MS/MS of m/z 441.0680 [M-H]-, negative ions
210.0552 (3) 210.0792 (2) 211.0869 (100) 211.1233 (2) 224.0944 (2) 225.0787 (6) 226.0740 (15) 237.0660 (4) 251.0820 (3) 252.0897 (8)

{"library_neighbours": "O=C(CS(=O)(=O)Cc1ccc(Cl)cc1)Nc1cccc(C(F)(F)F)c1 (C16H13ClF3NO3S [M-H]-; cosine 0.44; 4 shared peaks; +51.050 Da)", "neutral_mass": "442.0754", "candidate_formulas": "C22H19ClN2O4S (-0.3 ppm), C18H22Cl2F2O6 (-2.0 ppm), C10H22ClF2N6O5PS (-3.1 ppm), C23H15ClN6S (-3.3 ppm), C15H15F5N4O4S (+4.2 ppm); 176 CHNOPSFCl formulas within 5 ppm", "formula": "C22H19ClN2O4S", "fragments": "252.0897 C15H12N2O2-, 251.0820 C15H11N2O2-, 237.0660 C14H9N2O2-, 211.0869 C13H11N2O-", "rdbe": "14", "smiles": "Cc1ccc2c(c1)N(C)C(=O)c1cc(NS(=O)(=O)Cc3ccccc3Cl)ccc1O2", "instrument": "Orbitrap ID-X", "collision_energy": "60% (normalized)"}
